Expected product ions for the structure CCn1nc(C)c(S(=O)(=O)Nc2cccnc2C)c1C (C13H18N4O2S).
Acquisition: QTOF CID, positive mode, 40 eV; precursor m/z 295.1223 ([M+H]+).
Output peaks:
108.0691 | 100 C6H8N2+; 107.0612 | 30 C6H7N2+; 80.0499 | 14 C5H6N+; 171.0230 | 11 C6H7N2O2S+; 125.1080 | 10 C7H13N2+; 81.0576 | 7; 97.0765 | 4 C5H9N2+
